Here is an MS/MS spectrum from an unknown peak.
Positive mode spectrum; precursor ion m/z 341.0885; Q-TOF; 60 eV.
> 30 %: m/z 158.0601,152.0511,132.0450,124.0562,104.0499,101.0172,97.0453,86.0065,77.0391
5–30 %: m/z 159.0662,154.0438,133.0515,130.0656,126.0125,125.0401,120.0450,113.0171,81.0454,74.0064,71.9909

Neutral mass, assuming [M+H]+: 341.0885 - 1.0073 = 340.0812 Da.
Considering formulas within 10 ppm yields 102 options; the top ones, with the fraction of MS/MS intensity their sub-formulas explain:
C16H18ClFN2OS 0.0 ppm, 100%
C15H18FN2O2PS +0.5 ppm, 100%
C14H14F2N4O2S +2.0 ppm, 100%
Tie-break: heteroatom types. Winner C14H14F2N4O2S (+2.0 ppm, RDBE 9); runner-up C16H18ClFN2OS needs more element kinds.
Diagnostic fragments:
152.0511 C8H7FNO+, loss of C6H8FN3OS
124.0562 C7H7FN+, loss of C7H8FN3O2S
104.0499 C7H6N+, loss of C7H9F2N3O2S
97.0453 C6H6F+, loss of C8H9FN4O2S
77.0391 C6H5+, loss of C8H10F2N4O2S; phenyl
Candidate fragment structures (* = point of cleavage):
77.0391 *c1ccccc1*
Output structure Cc1nsc(NC2CCN(c3ccccc3OC(F)F)C2=O)n1, formula C14H14F2N4O2S.
